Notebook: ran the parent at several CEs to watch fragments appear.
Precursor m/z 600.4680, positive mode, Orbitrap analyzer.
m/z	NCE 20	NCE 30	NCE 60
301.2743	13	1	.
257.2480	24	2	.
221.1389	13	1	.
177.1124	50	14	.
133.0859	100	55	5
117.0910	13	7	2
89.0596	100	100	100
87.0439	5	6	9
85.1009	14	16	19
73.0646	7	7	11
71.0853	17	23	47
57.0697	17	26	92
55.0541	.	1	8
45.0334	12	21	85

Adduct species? [M+NH4]+
Give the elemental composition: C30H62O10
Proper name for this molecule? Polidocanol
Inferred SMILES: C(COCCOCCOCCOCCCCCCCCCCCC)OCCOCCOCCOCCOCCO
